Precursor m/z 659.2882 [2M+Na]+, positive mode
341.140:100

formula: C16H19FN4O2
instrument: Bruker timsTOF Pro 2
collision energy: 40 eV
ccs: 275.2
